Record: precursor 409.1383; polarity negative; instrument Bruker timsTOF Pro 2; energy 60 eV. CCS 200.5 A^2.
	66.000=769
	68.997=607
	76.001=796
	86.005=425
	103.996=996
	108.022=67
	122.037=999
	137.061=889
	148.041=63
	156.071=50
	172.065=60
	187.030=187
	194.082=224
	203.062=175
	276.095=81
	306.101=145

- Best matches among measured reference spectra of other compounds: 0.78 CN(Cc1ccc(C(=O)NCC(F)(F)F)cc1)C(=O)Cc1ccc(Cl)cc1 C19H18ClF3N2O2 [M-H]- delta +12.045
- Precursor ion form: [M-H]-
- Deduce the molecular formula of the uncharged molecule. C20H21F3N2O4
- What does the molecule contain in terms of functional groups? amide; methoxy; benzene ring; trifluoromethyl
- Identify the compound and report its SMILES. C(c1ccc(C(=O)NCC(F)(F)F)cc1)N(C)C(=O)c1cc(OC)cc(OC)c1
